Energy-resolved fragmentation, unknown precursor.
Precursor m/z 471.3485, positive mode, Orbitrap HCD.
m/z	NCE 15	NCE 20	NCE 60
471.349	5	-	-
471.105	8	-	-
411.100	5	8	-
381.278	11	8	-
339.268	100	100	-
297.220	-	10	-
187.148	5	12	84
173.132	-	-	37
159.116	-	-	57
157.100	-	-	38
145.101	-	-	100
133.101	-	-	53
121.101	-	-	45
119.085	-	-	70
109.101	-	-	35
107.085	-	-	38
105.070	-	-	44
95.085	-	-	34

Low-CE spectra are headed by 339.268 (C24H35O+); high-CE spectra are headed by 145.101 (C11H13+).
Q: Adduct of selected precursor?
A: [M+H-H2O]+
Q: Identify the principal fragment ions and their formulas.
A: 381.278 C26H37O2+, 339.268 C24H35O+, 297.220 C21H29O+, 187.148 C14H19+, 173.132 C13H17+, 159.116 C12H15+, 157.100 C12H13+, 145.101 C11H13+
Q: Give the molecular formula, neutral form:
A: C30H48O5
Q: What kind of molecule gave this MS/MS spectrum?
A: Prenol lipids / Triterpenoids
Q: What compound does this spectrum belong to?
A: alisol F
Q: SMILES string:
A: C(O)(C1CC(C)C2=C3CC(O)C4C5(C)CCC(=O)C(C)(C)C5CCC4(C)C3(C)CC2O1)C(C)(C)O
